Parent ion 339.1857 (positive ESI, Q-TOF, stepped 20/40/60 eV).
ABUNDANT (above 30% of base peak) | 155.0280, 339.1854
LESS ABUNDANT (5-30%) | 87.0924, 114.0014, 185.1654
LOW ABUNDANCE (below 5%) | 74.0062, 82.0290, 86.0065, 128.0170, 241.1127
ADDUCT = [M+H]+
FORMULA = C16H26N4O2S
FRAGMENTS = 185.1654 C10H21N2O+, 155.0280 C6H7N2OS+, 87.0924 C4H11N2+
NAME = 3,3-dimethyl-1-{4-[3-methyl-5-(methylamino)-1,2-thiazole-4-carbonyl]piperazin-1-yl}butan-1-one
SMILES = CNc1snc(C)c1C(=O)N1CCN(C(=O)CC(C)(C)C)CC1
